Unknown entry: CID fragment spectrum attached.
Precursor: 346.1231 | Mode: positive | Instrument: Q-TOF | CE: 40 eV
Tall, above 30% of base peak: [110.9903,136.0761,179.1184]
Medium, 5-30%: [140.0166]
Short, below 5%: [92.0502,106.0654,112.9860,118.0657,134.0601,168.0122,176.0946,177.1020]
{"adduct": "[M+H]+", "neutral_mass": "345.1147", "precursor_ion": "C17H20N3O3S+", "fragments": "179.1184 C10H15N2O+; 136.0761 C8H10NO+; 110.9903 C5H3OS+", "formula": "C17H19N3O3S", "rdbe": "10", "groups": "amide, phenol, aniline nitrogen, benzene ring, piperazine, thiophene", "smiles": "O=C(NCC(=O)N1CCN(c2ccccc2O)CC1)c1cccs1", "name": "N-{2-[4-(2-hydroxyphenyl)piperazin-1-yl]-2-oxoethyl}thiophene-2-carboxamide"}
